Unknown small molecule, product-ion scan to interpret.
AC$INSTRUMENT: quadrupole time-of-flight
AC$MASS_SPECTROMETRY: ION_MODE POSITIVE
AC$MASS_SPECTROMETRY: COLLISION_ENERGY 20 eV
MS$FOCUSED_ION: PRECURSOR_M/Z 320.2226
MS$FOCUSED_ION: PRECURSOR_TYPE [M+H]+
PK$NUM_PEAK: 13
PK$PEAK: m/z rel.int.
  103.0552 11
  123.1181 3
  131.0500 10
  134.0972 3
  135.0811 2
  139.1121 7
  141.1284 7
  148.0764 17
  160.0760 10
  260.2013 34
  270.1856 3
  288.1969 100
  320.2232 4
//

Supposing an [M+H]+ ion, M works out to 320.2226 - 1.0073 = 319.2153 Da.
For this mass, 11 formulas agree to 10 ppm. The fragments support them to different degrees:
C16H30FNO4 -1.8 ppm, 73%
C19H29NO3 +1.8 ppm, 99%
C14H30ClN5O +4.5 ppm, 73%
C13H30N5O2P +5.0 ppm, 75%
The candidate C19H29NO3 wins on explained fragment intensity; error +1.8 ppm, RDBE 6.
Peak-by-peak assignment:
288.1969 C18H26NO2+, loss of methanol (CH4O)
260.2013 C17H26NO+, loss of C2H4O2
160.0760 C10H10NO+, loss of C9H20O2
148.0764 C9H10NO+, loss of C10H20O2
103.0552 C8H7+, loss of C11H23NO3
Pieces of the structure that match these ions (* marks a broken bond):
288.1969 *C(C)(C(=O)NCC1CCCOC1C(C)C)c1ccccc1
160.0760 *CNC(=O)C(*)(C)c1ccccc1
148.0764 *NC(=O)C(*)(C)c1ccccc1
103.0552 *C(*)(C)c1ccccc1
The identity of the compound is COC(C)(C(=O)NCC1CCCOC1C(C)C)c1ccccc1, formula C19H29NO3.
